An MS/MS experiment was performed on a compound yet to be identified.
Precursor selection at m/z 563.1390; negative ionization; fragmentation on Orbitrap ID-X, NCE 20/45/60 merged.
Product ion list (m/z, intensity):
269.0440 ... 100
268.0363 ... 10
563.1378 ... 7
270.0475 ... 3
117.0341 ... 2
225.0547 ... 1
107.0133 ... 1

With [M-H]- as the ion type, we get M = 563.1390 + 1.0073 = 564.1463.
384 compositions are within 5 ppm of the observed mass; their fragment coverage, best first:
C19H25FN6O13 -0.2 ppm, 100%
C23H28N6O7S2 +0.3 ppm, 100%
C23H20N10O8 -0.5 ppm, 100%
C26H28O14 -2.9 ppm, 98%
Tied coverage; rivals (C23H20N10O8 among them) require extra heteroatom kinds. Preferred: C26H28O14, -2.9 ppm, RDBE 13.
Fragment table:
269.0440 C15H9O5-, loss of C11H18O9
268.0363 C15H8O5-, loss of C11H19O9
Annotation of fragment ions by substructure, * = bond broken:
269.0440 *Oc1cc(O)c2c(=O)cc(-c3ccc(O)cc3)oc2c1
268.0363 *Oc1cc(O)c2c(=O)cc(-c3ccc(O)cc3)oc2c1
Metabolite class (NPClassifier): Shikimates and Phenylpropanoids / Flavonoids
Reported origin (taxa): Petroselinum crispum, Linum salsoloides, Limonium axillare, Lens culinaris and 1 more
The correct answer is apiin, C26H28O14, SMILES O=c1cc(-c2ccc(O)cc2)oc2cc(OC3OC(CO)C(O)C(O)C3OC3OCC(O)(CO)C3O)cc(O)c12.
No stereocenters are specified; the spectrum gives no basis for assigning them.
